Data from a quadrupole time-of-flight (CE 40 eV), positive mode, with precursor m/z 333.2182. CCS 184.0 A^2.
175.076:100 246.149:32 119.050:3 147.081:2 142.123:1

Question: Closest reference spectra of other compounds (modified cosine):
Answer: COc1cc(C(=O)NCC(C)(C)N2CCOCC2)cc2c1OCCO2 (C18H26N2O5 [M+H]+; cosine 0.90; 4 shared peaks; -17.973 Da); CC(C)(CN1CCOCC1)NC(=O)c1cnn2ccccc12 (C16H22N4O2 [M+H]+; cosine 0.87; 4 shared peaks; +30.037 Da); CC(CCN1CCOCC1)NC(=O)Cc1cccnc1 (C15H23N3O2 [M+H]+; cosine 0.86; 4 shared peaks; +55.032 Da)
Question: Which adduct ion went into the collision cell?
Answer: [M+H]+
Question: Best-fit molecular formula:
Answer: C19H28N2O3
Question: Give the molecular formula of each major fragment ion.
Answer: 246.149 C15H20NO2+; 175.076 C11H11O2+
Question: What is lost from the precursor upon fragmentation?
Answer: C4H9NO (morpholine) to 246.149
Question: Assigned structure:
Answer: CC(CNC(=O)c1cccc(C2CCOC2)c1)CN1CCOCC1
